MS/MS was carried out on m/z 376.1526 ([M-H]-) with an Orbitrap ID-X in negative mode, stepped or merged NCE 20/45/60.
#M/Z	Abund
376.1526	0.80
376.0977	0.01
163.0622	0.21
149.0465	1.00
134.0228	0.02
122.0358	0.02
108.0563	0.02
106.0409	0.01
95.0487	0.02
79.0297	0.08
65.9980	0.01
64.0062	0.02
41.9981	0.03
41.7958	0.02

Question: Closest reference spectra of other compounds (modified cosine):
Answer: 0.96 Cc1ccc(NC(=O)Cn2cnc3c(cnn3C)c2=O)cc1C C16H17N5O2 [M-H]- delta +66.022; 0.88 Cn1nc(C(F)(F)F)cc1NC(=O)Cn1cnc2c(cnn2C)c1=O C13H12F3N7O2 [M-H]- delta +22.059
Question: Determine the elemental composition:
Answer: C19H19N7O2
Question: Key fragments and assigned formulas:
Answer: 163.0622 C7H7N4O-, 149.0465 C6H5N4O-, 79.0297 C4H3N2-
Question: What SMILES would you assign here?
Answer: Cc1cc(NC(=O)Cn2cnc3c(cnn3C)c2=O)n(Cc2ccccc2)n1
